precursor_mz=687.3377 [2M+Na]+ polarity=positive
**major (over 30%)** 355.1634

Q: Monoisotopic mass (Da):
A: 332.1736
Q: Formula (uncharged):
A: C18H24N2O4
Q: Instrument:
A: Bruker timsTOF Pro 2
Q: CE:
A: 20 eV
Q: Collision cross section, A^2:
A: 261.2
